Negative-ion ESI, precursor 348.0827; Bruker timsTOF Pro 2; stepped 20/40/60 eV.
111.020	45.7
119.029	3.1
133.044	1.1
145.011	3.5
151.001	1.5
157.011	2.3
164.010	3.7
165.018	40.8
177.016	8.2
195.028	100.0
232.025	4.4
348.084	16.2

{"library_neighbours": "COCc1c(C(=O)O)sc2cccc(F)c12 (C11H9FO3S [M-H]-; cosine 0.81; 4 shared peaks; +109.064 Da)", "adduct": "[M-H]-", "formula": "C16H16FN3O3S", "fragments": "195.028 C10H8FOS-; 177.016 C10H6FS-; 165.018 C9H6FS-", "smiles": "COCc1c(C(=O)NC(C)c2nc(C)no2)sc2cccc(F)c12"}
